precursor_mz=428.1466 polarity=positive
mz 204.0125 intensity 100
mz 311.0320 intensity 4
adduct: [M+H]+
formula: C22H25N3O2S2
fragments: 311.0320 C16H11N2OS2+; 204.0125 C10H6NO2S+
smiles: CC1CCN(C(CNC(=O)c2ccc(-c3cccs3)[nH]c2=O)c2cccs2)CC1
instrument: Bruker timsTOF Pro 2
collision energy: 40 eV
ccs: 204.9
